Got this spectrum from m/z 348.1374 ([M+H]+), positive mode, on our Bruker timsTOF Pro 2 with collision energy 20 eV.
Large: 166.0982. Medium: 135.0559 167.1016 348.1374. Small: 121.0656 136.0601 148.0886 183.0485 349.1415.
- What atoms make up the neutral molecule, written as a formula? C17H21N3O3S
- Annotation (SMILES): CC(c1ccc(S(C)(=O)=O)cc1)N(C)C(=O)c1cn2c(n1)CCC2
- Which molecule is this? N-[1-(4-methanesulfonylphenyl)ethyl]-N-methyl-5H,6H,7H-pyrrolo[1,2-a]imidazole-2-carboxamide
